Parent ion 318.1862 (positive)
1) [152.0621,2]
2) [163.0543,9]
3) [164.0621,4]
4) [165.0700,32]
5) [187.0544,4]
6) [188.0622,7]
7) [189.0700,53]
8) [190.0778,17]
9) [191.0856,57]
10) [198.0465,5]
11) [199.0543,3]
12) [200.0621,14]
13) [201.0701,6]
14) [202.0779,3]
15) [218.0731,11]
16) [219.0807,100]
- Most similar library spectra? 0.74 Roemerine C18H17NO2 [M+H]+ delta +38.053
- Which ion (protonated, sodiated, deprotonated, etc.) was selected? [M+H]+
- Formula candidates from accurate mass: C10H26F2N5O2P (-0.9 ppm), C22H23NO (+3.0 ppm), C12H21F2N7O (+4.3 ppm); 11 CHNOPSFCl formulas within 5 ppm
- Based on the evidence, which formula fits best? C22H23NO
- Identify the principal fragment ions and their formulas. 219.0807 C16H11O+; 218.0731 C16H10O+; 200.0621 C16H8+; 191.0856 C15H11+; 190.0778 C15H10+; 189.0700 C15H9+; 188.0622 C15H8+; 165.0700 C13H9+
- functional_groups: ketone; secondary amine; benzene ring
- Tentative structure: O=C1C(=Cc2ccccc2)C(NC2CCCCC2)c2ccccc21
- Compound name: (E/Z)-BCI
- MS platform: Orbitrap ID-X, MSn scans merged into one pseudo-MS2
- Energy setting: merged NCE 15/20/40/60
